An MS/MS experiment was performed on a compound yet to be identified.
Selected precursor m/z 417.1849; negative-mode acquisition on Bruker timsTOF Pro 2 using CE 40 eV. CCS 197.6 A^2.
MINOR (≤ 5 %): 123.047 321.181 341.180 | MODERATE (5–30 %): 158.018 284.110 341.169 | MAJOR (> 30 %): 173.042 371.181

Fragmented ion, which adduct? [M+HCOO]-. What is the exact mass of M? 372.1861. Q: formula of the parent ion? C19H27F2N2O6-. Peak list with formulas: 371.181 C18H25F2N2O4-, 173.042 C8H7F2O2-, 158.018 C7H4F2O2-. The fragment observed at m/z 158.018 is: C7H4F2O2-. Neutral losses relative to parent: CH2O2 (formic acid from the adduct) to 371.181. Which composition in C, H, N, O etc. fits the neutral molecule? C18H26F2N2O4. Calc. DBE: 6. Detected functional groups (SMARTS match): amide; methoxy; tertiary amine; benzene ring; morpholine. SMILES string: COc1cc(C(=O)NCC(C(C)C)N2CCOCC2)ccc1OC(F)F.
